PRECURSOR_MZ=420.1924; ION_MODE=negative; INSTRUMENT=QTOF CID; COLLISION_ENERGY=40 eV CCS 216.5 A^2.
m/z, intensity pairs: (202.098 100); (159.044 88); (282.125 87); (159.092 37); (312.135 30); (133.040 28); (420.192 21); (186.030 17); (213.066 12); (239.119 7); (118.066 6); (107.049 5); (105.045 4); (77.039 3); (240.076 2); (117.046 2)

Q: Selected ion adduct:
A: [M-H]-
Q: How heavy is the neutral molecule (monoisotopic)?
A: 421.2002
Q: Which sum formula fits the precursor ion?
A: C24H26N3O4-
Q: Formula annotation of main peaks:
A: 282.125 C16H16N3O2-, 202.098 C11H12N3O-, 159.044 C10H7O2-
Q: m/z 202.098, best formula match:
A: C11H12N3O-
Q: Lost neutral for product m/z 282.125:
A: C8H10O2
Q: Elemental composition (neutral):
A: C24H27N3O4
Q: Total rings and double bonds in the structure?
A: 13
Q: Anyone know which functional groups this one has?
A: amide; benzene ring
Q: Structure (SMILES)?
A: c1cc(NC(=O)C2(OCc3ccccc3)CCOCC2)ccc1-c1nc(C(C)C)no1
Q: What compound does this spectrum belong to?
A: 4-(benzyloxy)-N-{4-[3-(propan-2-yl)-1,2,4-oxadiazol-5-yl]phenyl}oxane-4-carboxamide
